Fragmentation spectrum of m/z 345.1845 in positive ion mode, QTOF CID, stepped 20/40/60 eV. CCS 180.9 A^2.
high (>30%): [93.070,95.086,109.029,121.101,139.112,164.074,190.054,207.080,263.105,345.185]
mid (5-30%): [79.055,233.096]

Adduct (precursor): [M+H]+. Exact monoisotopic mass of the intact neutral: 344.1770. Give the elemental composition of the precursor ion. C16H29N2O4S+. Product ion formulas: 263.105 C10H19N2O4S+, 207.080 C7H15N2O3S+, 190.054 C7H12NO3S+, 164.074 C6H14NO2S+, 139.112 C9H15O+, 121.101 C9H13+, 95.086 C7H11+, 93.070 C7H9+. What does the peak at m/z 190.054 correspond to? C7H12NO3S+. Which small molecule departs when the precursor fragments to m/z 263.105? C6H10. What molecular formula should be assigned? C16H28N2O4S. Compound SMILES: CC1CN(C(=O)NC2CCOC3(CCCC3)C2)CC(C)S1(=O)=O. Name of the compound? 2,6-dimethyl-N-{6-oxaspiro[4.5]decan-9-yl}-1,1-dioxo-1lambda6-thiomorpholine-4-carboxamide.
